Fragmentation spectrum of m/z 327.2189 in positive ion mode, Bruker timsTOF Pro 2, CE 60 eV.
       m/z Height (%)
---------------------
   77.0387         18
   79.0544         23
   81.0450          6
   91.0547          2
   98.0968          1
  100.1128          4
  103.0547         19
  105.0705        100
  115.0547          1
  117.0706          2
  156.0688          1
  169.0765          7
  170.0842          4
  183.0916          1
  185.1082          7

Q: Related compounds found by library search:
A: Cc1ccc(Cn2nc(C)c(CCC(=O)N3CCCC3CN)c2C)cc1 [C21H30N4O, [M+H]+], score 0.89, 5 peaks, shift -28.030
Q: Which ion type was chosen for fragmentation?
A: [M+H]+
Q: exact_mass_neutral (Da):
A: 326.2107
Q: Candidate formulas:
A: C9H27FN10S (-2.7 ppm), C19H26N4O (+2.9 ppm), C14H32FN2O3P (-5.6 ppm); 19 CHNOPSFCl formulas within 10 ppm
Q: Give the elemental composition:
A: C19H26N4O
Q: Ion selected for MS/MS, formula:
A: C19H27N4O+
Q: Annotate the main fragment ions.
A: 169.0765 C11H9N2+, 105.0705 C8H9+, 103.0547 C8H7+, 79.0544 C6H7+, 77.0387 C6H5+
Q: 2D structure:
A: O=C(NCc1nccn1CCc1ccccc1)N1CCCCCC1
